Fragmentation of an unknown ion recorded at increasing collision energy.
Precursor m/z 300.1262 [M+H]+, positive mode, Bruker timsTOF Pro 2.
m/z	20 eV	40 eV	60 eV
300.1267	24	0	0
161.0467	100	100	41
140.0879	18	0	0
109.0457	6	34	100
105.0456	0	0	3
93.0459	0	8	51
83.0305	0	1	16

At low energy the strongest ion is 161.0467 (C7H5N4O+), but at high energy 109.0457 (C7H6F+) outgrows it.
Peak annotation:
161.0467 C7H5N4O+, 140.0879 C8H11FN+, 109.0457 C7H6F+
What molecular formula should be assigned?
C15H14FN5O
Best-matching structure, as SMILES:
CN(Cc1ccccc1F)C(=O)Nc1nnc2ccccn12
